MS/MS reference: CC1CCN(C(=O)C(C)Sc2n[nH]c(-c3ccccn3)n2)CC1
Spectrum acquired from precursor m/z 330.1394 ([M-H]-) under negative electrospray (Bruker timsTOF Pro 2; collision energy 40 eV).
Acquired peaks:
strong (>30%): 203.040 [C9H7N4S-] 177.024 [C7H5N4S-] 176.017 148.010
medium (5-30%): 231.035 [C10H7N4OS-] 175.033 145.052 [C7H5N4-]
weak (<5%): 171.067
Collision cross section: 183.6
